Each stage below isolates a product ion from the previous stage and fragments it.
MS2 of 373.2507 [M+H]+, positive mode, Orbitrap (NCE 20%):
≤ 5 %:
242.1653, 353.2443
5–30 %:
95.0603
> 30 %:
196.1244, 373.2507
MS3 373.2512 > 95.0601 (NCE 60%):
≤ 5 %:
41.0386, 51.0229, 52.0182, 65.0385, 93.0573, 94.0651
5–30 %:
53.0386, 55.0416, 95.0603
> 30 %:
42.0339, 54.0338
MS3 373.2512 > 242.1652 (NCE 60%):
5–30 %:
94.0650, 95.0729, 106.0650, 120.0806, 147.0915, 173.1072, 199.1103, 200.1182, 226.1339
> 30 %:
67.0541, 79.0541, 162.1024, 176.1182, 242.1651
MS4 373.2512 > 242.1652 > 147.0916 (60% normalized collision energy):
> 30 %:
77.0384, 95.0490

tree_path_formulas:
C20H30FN6+ -(C15H23FN4)-> C5H7N2+
C20H30FN6+ -(C5H10FN3)-> C15H20N3+ -(C6H9N)-> C9H11N2+
Question: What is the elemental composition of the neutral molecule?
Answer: C20H29FN6
Question: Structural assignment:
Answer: Cc1nc2c(c(N(C)CC3CC(F)CN3Cc3nccn3C)n1)CCCC2
